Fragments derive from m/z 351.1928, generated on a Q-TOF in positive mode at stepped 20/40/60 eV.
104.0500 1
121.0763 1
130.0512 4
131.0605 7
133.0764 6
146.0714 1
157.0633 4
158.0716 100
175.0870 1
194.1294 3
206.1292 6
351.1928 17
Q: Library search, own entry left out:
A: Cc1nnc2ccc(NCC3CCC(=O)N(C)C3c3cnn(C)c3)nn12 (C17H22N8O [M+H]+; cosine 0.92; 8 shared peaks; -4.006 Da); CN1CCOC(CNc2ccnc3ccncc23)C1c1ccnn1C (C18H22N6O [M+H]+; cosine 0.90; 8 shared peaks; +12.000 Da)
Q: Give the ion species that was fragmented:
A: [M+H]+
Q: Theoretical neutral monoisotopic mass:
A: 350.1855
Q: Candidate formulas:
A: C19H22N6O (0.0 ppm), C18H26F4O2 (-3.9 ppm), C12H27N6O4P (+6.8 ppm), C23H26O3 (-7.6 ppm); 43 CHNOPSFCl formulas within 10 ppm
Q: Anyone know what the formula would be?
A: C19H22N6O
Q: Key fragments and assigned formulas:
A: 206.1292 C11H16N3O+, 158.0716 C9H8N3+, 133.0764 C8H9N2+, 131.0605 C8H7N2+, 130.0512 C8H6N2+
Q: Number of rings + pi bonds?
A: 12
Q: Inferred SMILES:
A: CN1C(=O)CCC(CNc2ccnc3ccncc23)C1c1cnn(C)c1
